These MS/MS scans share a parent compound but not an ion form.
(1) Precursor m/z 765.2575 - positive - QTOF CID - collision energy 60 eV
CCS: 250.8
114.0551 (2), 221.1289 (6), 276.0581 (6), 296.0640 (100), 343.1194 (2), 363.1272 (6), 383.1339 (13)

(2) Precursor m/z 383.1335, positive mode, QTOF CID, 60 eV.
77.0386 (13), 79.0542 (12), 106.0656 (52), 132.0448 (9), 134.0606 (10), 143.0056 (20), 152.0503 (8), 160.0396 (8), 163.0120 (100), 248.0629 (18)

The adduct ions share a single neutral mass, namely 382.1251 from 765.2575 as [2M+H]+, 382.1262 from 383.1335 as [M+H]+.
Molecular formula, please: C17H17F3N4O3. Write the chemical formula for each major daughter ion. from the [M+H]+ precursor, 248.0629 C12H8F2N3O+, 163.0120 C5H2F3N2O+, 143.0056 C5HF2N2O+, 106.0656 C7H8N+, 77.0386 C6H5+. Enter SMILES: Cc1ccc(NC(=O)c2[nH]ncc2C(F)(F)F)cc1C(=O)N1CCOCC1.
